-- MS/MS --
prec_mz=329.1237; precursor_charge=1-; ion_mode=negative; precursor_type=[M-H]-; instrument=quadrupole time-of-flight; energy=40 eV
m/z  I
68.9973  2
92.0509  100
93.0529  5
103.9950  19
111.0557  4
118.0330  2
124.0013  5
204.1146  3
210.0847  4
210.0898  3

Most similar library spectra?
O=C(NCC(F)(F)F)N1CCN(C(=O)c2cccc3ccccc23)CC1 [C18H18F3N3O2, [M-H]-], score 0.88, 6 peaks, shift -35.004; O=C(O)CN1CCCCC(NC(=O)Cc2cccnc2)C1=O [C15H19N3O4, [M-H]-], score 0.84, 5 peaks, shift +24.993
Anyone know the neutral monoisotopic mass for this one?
330.1304
What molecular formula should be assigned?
C14H17F3N4O2
Which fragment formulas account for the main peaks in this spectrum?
204.1146 C11H14N3O-, 124.0013 C3HF3NO-, 111.0557 C5H7N2O-, 103.9950 C3F2NO-, 92.0509 C6H6N-
What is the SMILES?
O=C(Cc1ccccn1)N1CCN(C(=O)NCC(F)(F)F)CC1
